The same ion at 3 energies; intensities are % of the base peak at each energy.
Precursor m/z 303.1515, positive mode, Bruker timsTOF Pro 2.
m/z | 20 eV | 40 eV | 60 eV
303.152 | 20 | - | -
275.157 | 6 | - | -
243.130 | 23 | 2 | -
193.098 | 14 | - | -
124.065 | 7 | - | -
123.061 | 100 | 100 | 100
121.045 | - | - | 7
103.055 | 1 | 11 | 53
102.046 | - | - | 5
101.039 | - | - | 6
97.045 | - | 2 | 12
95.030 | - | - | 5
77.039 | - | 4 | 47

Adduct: [M+H]+
Fragments: 243.130 C15H16FN2+; 193.098 C10H13N2O2+; 123.061 C8H8F+; 97.045 C6H6F+
Formula: C17H19FN2O2
Smiles: COCC(=O)Nc1cccc(NCc2cc(F)ccc2C)c1
